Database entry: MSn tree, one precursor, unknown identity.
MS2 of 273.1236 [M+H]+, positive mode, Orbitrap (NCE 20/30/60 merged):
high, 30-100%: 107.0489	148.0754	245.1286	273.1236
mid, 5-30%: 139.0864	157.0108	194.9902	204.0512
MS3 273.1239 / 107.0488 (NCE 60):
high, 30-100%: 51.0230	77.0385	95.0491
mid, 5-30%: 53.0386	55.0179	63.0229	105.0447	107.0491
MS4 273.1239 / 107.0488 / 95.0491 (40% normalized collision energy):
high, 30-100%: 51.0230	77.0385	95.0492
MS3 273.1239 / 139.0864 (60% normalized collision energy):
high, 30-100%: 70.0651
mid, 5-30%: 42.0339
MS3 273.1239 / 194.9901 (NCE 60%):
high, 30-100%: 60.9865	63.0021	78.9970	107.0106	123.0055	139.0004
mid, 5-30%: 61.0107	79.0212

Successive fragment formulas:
C15H17N2O3+, minus C8H10N2O2 gives C7H7O+, minus C gives C6H7O+
C15H17N2O3+, minus C8H6O2 gives C7H11N2O+
Formula	C15H16N2O3
Smiles	O=C1C(=Cc2ccc(O)cc2)N(C)C(=O)C2CCCN12
